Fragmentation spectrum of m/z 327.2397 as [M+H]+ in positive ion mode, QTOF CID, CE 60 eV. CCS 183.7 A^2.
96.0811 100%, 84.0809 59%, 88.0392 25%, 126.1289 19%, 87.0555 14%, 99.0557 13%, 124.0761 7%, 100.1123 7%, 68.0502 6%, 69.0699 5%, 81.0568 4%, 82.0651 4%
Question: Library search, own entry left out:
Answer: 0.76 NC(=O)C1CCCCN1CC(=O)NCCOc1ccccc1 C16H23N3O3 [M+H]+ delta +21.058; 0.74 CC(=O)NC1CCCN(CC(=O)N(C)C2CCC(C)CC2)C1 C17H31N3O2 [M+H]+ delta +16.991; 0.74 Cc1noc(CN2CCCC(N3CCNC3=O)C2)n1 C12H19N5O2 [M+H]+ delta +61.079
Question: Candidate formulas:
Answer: C16H30N4O3 (+1.9 ppm), C14H27FN8 (-5.7 ppm), C11H28F2N8O (-9.2 ppm); 12 CHNOPSFCl formulas within 10 ppm
Question: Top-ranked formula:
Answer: C16H30N4O3
Question: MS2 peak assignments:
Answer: 126.1289 C8H16N+, 96.0811 C6H10N+, 88.0392 C3H6NO2+, 87.0555 C3H7N2O+, 84.0809 C5H10N+
Question: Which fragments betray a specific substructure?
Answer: 84.0809 = tetrahydropyridinium (piperidine type)
Question: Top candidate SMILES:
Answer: CC1CCCCN1CCNC(=O)N1CCC(OCC(N)=O)CC1
